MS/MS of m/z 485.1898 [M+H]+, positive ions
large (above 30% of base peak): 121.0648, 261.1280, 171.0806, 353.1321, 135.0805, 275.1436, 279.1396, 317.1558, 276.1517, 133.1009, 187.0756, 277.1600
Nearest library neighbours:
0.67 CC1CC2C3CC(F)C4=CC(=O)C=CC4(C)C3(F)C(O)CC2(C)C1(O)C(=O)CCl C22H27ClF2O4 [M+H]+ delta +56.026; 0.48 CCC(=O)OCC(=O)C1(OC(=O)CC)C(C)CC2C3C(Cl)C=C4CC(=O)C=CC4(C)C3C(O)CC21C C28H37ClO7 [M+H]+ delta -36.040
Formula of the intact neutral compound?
C25H31ClF2O5
Which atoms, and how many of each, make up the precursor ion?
C25H32ClF2O5+
Formula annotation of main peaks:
353.1321 C16H24ClF2O4+; 261.1280 C16H18FO2+; 121.0648 C8H9O+
DBE:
9
Structural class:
Lipids and lipid-like molecules > Steroids and steroid derivatives > Pregnane steroids
2D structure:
CCC(=O)OC1(C(=O)CCl)C(C)CC2C3CC(F)C4=CC(=O)C=CC4(C)C3(F)C(O)CC21C
What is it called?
Halobetasol propionate
Instrument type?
Orbitrap ID-X
Which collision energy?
20% (normalized)
